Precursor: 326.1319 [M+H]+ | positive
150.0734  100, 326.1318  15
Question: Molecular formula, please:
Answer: C15H17F2N3O3
Question: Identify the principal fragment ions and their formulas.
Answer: 150.0734 C6H10F2NO+
Question: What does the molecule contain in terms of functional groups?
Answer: amide, lactam, alcohol, tertiary amine, benzene ring, pyrrolidine
Question: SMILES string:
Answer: O=C1CN(C(=O)CN2CC(F)(F)CC2CO)c2ccccc2N1
Question: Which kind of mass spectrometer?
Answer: Bruker timsTOF Pro 2
Question: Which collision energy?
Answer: 20 eV
